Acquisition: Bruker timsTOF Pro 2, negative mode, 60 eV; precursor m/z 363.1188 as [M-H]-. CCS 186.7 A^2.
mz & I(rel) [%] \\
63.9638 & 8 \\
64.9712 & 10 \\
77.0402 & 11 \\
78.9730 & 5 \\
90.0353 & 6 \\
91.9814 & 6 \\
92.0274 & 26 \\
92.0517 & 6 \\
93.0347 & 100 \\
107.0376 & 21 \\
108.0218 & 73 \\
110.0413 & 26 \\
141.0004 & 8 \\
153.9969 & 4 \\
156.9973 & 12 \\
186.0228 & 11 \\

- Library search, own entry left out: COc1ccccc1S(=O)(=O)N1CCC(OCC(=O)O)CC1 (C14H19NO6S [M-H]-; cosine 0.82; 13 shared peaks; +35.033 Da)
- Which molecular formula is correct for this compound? C18H21FN2O3S
- Assigned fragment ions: 156.9973 C6H5O3S-; 110.0413 C6H5FN-; 93.0347 C6H5O-
- Proposed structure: c1cc(F)ccc1N1CCC(CNS(=O)(=O)c2ccccc2OC)C1
